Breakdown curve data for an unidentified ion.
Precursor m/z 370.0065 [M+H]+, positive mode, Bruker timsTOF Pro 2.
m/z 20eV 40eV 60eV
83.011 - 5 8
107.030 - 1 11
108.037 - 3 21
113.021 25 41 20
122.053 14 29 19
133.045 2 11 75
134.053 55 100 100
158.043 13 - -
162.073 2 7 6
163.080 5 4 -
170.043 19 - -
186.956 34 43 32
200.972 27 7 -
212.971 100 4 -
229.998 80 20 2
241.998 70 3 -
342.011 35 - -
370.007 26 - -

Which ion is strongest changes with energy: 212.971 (C9H7BrF+) at the low end, 134.053 (C9H7F+) at the high end.
1. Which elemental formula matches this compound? C13H12BrF4NO2
2. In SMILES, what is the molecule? O=C(COCC(F)(F)F)NC1CC1c1ccc(Br)c(F)c1
